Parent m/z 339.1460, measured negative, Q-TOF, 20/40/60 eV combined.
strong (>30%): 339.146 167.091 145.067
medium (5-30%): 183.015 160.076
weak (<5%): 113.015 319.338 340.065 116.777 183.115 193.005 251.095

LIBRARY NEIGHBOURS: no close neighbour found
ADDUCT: [M-H]-
FORMULA: C18H20N4O3
RDBE: 11
SMILES: CCc1oc2ccccc2c1C(=O)N1CCOC(c2nc(C)n[nH]2)C1
